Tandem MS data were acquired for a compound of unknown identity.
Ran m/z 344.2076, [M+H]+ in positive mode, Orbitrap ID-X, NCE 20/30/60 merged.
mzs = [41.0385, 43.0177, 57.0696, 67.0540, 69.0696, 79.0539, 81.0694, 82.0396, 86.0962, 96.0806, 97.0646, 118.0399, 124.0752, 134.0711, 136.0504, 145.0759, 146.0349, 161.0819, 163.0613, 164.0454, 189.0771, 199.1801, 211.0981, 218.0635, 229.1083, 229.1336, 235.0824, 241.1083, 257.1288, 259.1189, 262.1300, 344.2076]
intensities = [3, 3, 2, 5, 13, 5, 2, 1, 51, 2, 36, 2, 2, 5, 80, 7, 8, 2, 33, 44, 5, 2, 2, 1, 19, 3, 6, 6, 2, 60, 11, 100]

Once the [M+H]+ adduct is accounted for, M = 344.2076 - 1.0073 = 343.2003 Da.
How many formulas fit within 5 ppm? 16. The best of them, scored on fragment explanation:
C18H33NOS2 -0.1 ppm, 59%
C18H25N5O2 -1.5 ppm, 97%
C9H27FN9O2P -1.8 ppm, 53%
The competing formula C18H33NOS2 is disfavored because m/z 146.0349, explained by C18H25N5O2 as C7H4N3O+, is not a subformula ion of it.
Fragment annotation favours C18H25N5O2, with a -1.5 ppm error and RDBE of 9.
Fragment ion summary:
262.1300 C12H16N5O2+, loss of C6H10
259.1189 C13H15N4O2+, loss of piperidine (C5H11N)
229.1083 C12H13N4O+, loss of C6H13NO
163.0613 C7H7N4O+, loss of C11H19NO
97.0646 C6H9O+, loss of C12H17N5O
86.0962 C5H12N+, loss of C13H14N4O2
69.0696 C5H9+, loss of C13H17N5O2
In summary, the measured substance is O=C(NCC1(N2CCCCC2)CCOCC1)c1ccc2[nH]cnc2n1, of composition C18H25N5O2.
